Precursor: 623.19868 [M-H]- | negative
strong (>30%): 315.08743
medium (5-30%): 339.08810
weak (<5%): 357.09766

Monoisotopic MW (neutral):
624.2054
Which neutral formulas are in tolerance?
C29H36O15 (+0.9 ppm), C28H30F5N6O3P (+3.6 ppm), C27H26F6N8O3 (+4.4 ppm); 469 CHNOPSFCl formulas within 5 ppm
Which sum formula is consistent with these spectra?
C29H36O15
What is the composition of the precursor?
C29H35O15-
Main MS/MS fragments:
357.09766 C19H17O7-; 339.08810 C19H15O6-; 315.08743 C17H15O6-
Interpret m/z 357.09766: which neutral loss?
C10H18O8
Number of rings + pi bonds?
12
So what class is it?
Phenylpropanoids and polyketides > Flavonoids
Molecular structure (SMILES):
C1(O)C(OCC2OC(Oc3cc(O)c4c(c3)OC(c3ccc(OC)c(OC)c3)CC4=O)C(O)C(O)C2O)OC(C)C(O)C1O
Compound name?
Methyl hesperidin
Instrument:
Orbitrap ID-X
CE:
30% (normalized)
